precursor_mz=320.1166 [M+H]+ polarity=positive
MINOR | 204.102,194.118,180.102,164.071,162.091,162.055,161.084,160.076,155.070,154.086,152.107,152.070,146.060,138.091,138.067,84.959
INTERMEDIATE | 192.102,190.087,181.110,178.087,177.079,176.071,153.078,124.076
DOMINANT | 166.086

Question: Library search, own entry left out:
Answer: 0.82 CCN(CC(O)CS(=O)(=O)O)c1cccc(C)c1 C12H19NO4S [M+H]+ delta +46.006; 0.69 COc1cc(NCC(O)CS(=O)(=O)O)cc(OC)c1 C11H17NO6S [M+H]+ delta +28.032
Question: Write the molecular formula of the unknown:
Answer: C13H21NO6S
Question: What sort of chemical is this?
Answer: Benzene and substituted derivatives / Methoxybenzenes
Question: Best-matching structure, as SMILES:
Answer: CCN(CC(O)CS(=O)(=O)O)c1cc(OC)cc(OC)c1
Question: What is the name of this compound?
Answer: DAOS
Question: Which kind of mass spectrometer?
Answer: Orbitrap ID-X
Question: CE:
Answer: 60% (normalized)
